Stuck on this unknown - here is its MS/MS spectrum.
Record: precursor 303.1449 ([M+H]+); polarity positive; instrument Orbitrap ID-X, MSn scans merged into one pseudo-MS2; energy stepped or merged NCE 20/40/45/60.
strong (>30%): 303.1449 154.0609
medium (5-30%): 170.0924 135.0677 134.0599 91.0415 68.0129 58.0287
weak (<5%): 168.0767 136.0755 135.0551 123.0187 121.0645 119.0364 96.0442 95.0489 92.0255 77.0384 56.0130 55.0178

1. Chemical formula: C15H18N4O3
2. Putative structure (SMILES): CCN(N=Cc1ccc(OC)cc1)c1cc(=O)n(C)c(=O)[nH]1
